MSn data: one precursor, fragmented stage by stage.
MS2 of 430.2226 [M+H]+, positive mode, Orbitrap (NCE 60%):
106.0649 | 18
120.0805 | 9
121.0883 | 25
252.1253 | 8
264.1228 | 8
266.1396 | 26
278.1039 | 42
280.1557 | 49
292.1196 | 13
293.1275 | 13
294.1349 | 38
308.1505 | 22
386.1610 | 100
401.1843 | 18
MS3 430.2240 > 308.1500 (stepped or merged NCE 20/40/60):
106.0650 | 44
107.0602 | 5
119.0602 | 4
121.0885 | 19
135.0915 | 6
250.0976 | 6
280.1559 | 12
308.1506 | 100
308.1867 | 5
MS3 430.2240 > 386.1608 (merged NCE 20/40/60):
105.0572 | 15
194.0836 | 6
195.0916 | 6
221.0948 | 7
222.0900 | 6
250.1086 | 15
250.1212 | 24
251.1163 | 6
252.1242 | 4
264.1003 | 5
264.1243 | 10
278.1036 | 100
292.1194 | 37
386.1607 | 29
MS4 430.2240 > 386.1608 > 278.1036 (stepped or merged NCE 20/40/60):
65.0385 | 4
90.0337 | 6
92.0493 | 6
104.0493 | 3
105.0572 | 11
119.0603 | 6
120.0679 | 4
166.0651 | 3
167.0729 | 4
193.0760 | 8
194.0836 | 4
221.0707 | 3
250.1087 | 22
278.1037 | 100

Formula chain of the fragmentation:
C25H28N5O2+ -(C8H10O)-> C17H18N5O+
C25H28N5O2+ -(C3H8)-> C22H20N5O2+
{"formula": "C25H27N5O2", "smiles": "c1cccc(OCC(=O)Nc2cc3nn(-c4ccc(N(CC)CC)cc4)nc3cc2C)c1"}
